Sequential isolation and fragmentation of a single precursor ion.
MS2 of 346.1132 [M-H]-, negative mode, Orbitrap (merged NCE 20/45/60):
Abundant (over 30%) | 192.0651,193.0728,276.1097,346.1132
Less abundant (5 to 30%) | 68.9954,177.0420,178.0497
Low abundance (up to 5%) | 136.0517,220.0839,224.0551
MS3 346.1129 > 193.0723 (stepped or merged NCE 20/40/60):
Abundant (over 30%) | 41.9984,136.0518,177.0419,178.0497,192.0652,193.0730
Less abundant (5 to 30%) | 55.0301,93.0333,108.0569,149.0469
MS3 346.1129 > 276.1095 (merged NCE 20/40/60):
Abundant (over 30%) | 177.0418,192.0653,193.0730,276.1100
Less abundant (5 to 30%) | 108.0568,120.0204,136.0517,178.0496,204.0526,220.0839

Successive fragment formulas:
C13H15F3N5O3- -(C5H6F3NO)-> C8H9N4O2-
C13H15F3N5O3- -(CHF3)-> C12H14N5O3-
1. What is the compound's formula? C13H16F3N5O3
2. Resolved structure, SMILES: Cn1c(=O)c2[nH]c(CN3CCC(O)(C(F)(F)F)C3)nc2n(C)c1=O
